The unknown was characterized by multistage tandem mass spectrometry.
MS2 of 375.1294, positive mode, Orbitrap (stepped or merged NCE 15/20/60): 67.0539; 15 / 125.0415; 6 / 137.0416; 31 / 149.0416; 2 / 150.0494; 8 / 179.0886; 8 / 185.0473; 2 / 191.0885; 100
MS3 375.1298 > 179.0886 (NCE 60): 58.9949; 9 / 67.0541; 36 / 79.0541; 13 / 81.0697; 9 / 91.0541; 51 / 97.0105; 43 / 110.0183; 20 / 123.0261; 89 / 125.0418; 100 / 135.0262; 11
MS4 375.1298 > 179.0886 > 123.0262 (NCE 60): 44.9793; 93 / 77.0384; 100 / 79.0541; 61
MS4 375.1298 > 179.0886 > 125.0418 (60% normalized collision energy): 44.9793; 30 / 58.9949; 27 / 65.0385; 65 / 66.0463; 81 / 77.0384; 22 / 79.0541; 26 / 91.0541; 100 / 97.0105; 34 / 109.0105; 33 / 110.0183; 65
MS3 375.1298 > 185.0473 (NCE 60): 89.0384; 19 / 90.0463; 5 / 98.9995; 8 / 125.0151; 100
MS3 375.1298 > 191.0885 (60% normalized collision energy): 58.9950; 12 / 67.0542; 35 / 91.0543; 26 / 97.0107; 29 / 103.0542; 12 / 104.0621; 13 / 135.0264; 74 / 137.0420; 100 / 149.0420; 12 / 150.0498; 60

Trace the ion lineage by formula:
C20H24ClN2OS+ -(C9H9ClN2O)-> C11H15S+ -(C4H8)-> C7H7S+
C20H24ClN2OS+ -(C9H9ClN2O)-> C11H15S+ -(C4H6)-> C7H9S+
C20H24ClN2OS+ -(C12H14S)-> C8H10ClN2O+
C20H24ClN2OS+ -(C8H9ClN2O)-> C12H15S+
Q: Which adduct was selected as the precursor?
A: [M+H-H2O]+
Q: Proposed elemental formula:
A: C20H25ClN2O2S
Q: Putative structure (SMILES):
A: CC(O)c1ccc(C2(CNC(=O)NCc3ccc(Cl)cc3)CCCC2)s1
